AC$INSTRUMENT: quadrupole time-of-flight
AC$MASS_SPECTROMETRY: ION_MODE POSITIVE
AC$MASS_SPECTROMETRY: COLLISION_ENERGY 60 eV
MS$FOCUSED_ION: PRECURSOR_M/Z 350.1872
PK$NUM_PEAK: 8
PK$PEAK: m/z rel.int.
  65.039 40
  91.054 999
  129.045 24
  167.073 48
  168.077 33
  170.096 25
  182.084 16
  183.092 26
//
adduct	[M+H]+
neutral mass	349.1790
formula	C21H23N3O2
precursor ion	C21H24N3O2+
smiles	N#Cc1ccccc1N1CCC(NC(=O)COCc2ccccc2)CC1
